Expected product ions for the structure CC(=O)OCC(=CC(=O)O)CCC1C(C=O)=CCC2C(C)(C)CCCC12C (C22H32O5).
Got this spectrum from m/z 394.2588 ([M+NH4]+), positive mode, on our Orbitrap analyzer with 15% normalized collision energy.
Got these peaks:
(317.2113 100)
(377.2323 6)
(195.1225 5)
(359.2214 3)
(299.2012 2)
